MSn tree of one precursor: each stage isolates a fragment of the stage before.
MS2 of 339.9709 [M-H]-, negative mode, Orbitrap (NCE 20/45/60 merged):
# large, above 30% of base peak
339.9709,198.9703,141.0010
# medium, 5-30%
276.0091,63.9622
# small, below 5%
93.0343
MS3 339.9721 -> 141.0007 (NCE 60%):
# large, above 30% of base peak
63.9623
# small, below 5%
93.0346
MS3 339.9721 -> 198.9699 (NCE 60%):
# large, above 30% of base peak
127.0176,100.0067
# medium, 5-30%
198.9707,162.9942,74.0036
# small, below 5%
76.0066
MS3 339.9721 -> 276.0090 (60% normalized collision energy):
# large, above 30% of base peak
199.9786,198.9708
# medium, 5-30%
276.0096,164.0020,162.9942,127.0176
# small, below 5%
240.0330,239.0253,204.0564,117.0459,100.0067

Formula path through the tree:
C13H8Cl2N3O2S- -(C7H3Cl2N3)-> C6H5O2S-
C13H8Cl2N3O2S- -(C6H5O2S)-> C7H3Cl2N3-
- Molecular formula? C13H9Cl2N3O2S
- Compound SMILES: O=S(=O)(Nc1nc2cc(Cl)c(Cl)cc2[nH]1)c1ccccc1
